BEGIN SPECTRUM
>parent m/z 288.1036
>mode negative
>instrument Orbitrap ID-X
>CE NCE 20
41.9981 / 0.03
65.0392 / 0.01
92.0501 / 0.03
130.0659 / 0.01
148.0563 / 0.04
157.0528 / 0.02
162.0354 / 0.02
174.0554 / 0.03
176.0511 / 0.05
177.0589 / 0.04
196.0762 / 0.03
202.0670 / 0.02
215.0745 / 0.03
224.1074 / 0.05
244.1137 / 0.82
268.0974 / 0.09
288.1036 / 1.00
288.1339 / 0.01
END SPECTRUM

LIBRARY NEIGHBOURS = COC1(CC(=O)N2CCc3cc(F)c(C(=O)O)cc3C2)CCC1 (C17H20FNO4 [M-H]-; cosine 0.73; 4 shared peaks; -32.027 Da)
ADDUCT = [M-H]-
CANDIDATE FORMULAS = C13H21Cl2N3 (-1.3 ppm), C16H16FNO3 (-1.9 ppm), C7H18F2N5O3P (-2.3 ppm), C8H18ClF2N5O2 (-2.9 ppm), C9H22ClFN3O2P (-4.6 ppm); 15 CHNOPSFCl formulas within 5 ppm
FORMULA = C16H16FNO3
FRAGMENTS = 268.0974 C16H14NO3-; 244.1137 C15H15FNO-; 224.1074 C15H14NO-
SMILES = O=C(O)c1ccc(F)c2c1CN(C(=O)C1CC=CC1)CC2
